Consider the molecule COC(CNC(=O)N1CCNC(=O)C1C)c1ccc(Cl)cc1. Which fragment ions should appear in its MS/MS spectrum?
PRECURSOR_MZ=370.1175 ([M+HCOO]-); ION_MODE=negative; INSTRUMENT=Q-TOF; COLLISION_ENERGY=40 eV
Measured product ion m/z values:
84.0454 17 (C4H6NO-), 113.0718 100 (C5H9N2O-), 150.0113 18 (C8H5ClN-), 178.0047 7 (C9H5ClNO-), 178.9925 4 (C9H4ClO2-), 210.0351 2
